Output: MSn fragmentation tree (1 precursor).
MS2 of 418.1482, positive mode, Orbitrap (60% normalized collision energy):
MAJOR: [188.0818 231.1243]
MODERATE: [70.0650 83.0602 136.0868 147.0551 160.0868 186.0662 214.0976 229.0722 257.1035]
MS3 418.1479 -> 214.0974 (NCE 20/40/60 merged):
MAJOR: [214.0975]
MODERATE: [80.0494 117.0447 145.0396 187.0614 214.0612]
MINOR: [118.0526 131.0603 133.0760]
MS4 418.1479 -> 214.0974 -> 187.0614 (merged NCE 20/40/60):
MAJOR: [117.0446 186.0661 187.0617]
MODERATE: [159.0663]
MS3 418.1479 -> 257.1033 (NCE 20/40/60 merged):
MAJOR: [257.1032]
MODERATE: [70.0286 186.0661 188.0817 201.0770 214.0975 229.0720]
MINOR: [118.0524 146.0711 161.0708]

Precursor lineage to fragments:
C20H19F3N5O2+ -(C8H7F3N2O)-> C12H12N3O+
C20H19F3N5O2+ -(C7H6F3N)-> C13H13N4O2+
1. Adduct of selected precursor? [M+H]+
2. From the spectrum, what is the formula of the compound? C20H18F3N5O2
3. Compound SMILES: c1(C(F)(F)F)ccc(NC(=O)N2CCN(c3ccc(-c4ccco4)nn3)CC2)cc1
